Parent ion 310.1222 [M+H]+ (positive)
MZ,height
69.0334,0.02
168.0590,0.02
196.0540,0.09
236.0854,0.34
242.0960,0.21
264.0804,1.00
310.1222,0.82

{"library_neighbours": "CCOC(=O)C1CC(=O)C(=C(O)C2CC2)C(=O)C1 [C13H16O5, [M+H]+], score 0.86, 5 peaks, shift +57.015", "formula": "C14H19N3O3S", "fragments": "264.0804 C12H14N3O2S+, 242.0960 C10H16N3O2S+, 236.0854 C11H14N3OS+", "smiles": "C(C)OC(=O)C(CC)Sc1ccc(NC(=O)C2CC2)nn1", "instrument": "Orbitrap ID-X", "collision_energy": "NCE 20%"}
